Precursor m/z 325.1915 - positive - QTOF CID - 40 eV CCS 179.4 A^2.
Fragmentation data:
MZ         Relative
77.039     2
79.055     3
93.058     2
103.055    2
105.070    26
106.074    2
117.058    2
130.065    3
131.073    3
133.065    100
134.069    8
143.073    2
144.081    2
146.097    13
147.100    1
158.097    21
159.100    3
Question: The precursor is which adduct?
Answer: [M+H]+
Question: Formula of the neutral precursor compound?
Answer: C20H24N2O2
Question: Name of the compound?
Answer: 1-(3,4-dimethylbenzoyl)-4-[(pyridin-2-yl)methyl]piperidin-4-ol
Question: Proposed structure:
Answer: Cc1ccc(C(=O)N2CCC(O)(Cc3ccccn3)CC2)cc1C
